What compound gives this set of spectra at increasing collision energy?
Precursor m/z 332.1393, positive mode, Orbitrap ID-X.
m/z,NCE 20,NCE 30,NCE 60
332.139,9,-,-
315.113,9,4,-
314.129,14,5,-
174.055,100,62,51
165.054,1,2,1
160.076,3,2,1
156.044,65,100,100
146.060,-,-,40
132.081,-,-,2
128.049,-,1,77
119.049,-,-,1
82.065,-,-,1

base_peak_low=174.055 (C10H8NO2+); base_peak_high=156.044 (C10H6NO+)
In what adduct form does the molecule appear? [M+H]+. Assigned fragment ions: 314.129 C20H16N3O+; 174.055 C10H8NO2+; 156.044 C10H6NO+; 146.060 C9H8NO+; 128.049 C9H6N+. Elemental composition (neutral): C20H17N3O2. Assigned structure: NC(=O)c1cccc2c1CCCN2C(=O)c1cccc2cccnc12.
